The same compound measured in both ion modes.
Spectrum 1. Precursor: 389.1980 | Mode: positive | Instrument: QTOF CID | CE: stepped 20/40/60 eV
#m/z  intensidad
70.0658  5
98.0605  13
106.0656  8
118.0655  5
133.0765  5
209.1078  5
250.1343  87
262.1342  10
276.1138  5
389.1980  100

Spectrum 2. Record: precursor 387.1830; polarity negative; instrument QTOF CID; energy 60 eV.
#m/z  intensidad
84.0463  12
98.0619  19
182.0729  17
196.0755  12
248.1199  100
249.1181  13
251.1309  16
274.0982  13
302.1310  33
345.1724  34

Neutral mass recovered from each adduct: 388.1907 from 389.1980 as [M+H]+, 388.1903 from 387.1830 as [M-H]-.
Provide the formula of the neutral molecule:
C23H24N4O2
Identify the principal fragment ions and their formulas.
from the [M+H]+ precursor, 276.1138 C17H14N3O+, 262.1342 C17H16N3+, 250.1343 C16H16N3+, 98.0605 C5H8NO+, 70.0658 C4H8N+
Best-matching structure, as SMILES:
CC(=O)N1CCC(C(=O)Nc2cc(-c3cccc(C)c3)nn2-c2ccccc2)C1
